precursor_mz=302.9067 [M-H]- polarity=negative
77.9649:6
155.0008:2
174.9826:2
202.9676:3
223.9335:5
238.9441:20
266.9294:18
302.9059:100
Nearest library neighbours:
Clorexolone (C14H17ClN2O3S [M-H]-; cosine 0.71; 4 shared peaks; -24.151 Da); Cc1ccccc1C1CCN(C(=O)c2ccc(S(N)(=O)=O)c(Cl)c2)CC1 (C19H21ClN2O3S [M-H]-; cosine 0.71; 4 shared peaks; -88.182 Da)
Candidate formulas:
C9H2Cl2F4OS (+0.1 ppm), C8H2ClF4O2PS (+0.7 ppm), C6H6Cl2N2O4S2 (-2.1 ppm), C7HClF3O6P (-3.8 ppm); 12 CHNOPSFCl formulas within 5 ppm
Which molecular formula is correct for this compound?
C6H6Cl2N2O4S2
Identify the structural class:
Benzenoids > Benzene and substituted derivatives > Benzenesulfonamides
Any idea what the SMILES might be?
NS(=O)(=O)c1cc(Cl)c(Cl)c(S(N)(=O)=O)c1
What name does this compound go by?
dichlorphenamide
Which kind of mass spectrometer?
Orbitrap ID-X
Energy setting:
NCE 20
